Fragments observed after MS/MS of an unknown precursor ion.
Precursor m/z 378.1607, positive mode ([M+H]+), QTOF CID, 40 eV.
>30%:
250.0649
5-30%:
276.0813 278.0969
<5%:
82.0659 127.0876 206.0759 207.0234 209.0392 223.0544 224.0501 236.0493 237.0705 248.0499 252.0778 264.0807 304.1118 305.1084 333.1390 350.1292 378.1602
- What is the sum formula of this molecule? C17H23N5O3S
- Calculate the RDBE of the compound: 9
- Give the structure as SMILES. CCOC(=O)c1sc2nc(C)nc(N3CCN(CC(N)=O)CC3)c2c1C
